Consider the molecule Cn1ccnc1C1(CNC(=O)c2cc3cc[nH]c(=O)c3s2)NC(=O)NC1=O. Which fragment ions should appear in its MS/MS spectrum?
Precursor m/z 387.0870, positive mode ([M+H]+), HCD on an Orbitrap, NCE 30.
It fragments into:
83.0602: 4.6 | 110.0711: 6.3 | 138.0661: 6.6 | 164.0455: 4.2 | 177.9959: 17.7 |
180.0644: 5.2 | 181.0721: 100.0 | 207.0227: 2.9 | 387.0881: 4.1
